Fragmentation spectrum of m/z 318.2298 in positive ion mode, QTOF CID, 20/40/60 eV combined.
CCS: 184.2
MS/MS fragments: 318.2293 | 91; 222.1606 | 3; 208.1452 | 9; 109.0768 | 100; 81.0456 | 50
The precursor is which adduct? [M+H]+. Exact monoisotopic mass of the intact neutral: 317.2216. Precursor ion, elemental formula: C17H28N5O+. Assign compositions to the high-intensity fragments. 208.1452 C11H18N3O+; 109.0768 C6H9N2+; 81.0456 C4H5N2+. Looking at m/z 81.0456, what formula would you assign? C4H5N2+. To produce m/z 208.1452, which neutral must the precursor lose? C6H10N2. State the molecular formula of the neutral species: C17H27N5O. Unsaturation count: 7. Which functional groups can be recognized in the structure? alcohol, tertiary amine, pyrrolidine, pyrazole. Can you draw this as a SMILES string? CCn1nccc1CN1CC(CO)C(c2cnn(C(C)C)c2)C1.
